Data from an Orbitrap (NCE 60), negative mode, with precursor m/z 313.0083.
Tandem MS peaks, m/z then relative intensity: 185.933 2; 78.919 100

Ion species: [M-H]-
Monoisotopic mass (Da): 314.0154
Based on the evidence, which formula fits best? C13H15BrO4
PRECURSOR_FORMULA: C13H14BrO4-
Annotate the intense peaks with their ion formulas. 78.919 Br-
Which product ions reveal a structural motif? 78.919 = bromide
SMILES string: COc1cc(C(=O)O)cc(Br)c1OC1CCCC1
